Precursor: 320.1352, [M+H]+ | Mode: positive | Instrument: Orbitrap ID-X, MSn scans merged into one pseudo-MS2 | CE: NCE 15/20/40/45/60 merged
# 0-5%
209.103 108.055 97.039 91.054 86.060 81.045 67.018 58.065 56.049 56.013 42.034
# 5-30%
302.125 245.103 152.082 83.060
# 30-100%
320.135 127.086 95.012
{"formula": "C14H17N5O4", "fragments": "302.125 C14H16N5O3+; 95.012 C5H3O2+; 86.060 C4H8NO+", "neutral_losses": "H2O (water) to 302.125", "groups": "amide; methoxy; morpholine; furan", "smiles": "COc1nc(CNC(=O)c2ccoc2)nc(N2CCOCC2)n1"}
